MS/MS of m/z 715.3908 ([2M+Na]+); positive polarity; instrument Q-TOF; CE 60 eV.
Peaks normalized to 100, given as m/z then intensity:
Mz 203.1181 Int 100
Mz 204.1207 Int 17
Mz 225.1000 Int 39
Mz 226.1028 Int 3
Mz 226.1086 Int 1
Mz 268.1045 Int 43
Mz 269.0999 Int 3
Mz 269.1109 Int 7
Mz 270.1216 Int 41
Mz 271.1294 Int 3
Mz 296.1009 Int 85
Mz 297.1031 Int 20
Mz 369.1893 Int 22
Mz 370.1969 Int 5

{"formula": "C18H26N4O3", "smiles": "CC(C)(C)NC(=O)NC(=O)CN1CCN(C(=O)c2ccccc2)CC1"}
